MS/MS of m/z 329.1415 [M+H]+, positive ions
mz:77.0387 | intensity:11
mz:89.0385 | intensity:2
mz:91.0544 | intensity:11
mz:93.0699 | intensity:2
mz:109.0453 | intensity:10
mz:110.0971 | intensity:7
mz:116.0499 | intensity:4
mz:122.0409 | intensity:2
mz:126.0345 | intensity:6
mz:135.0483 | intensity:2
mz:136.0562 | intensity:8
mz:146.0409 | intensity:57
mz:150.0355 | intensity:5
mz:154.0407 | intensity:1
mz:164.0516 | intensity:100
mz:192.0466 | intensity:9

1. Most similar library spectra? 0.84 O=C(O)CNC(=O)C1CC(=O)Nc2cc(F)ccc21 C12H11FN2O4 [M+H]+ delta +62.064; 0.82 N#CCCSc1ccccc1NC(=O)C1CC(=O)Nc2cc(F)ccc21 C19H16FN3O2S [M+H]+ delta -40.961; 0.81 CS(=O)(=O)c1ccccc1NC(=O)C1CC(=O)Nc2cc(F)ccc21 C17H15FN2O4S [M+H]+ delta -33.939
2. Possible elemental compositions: C17H17FN4O2 (+2.0 ppm), C14H21ClF4N2 (+3.9 ppm), C14H21FN4O2S (-8.2 ppm); 51 CHNOPSFCl formulas within 10 ppm
3. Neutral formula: C17H17FN4O2
4. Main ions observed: 164.0516 C9H7FNO+; 146.0409 C9H5FN+; 109.0453 C7H6F+; 91.0544 C7H7+; 77.0387 C6H5+
5. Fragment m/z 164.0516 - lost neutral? C8H11N3O
6. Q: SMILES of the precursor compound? C#CCCC1(CCNC(=O)CC2C(=O)Nc3c(F)cccc32)N=N1
7. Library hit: N-{2-[3-(but-3-yn-1-yl)-3H-diazirin-3-yl]ethyl}-2-(7-fluoro-2-oxo-2,3-dihydro-1H-indol-3-yl)acetamide
8. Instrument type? Bruker timsTOF Pro 2
9. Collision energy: stepped 20/40/60 eV
10. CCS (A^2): 173.3
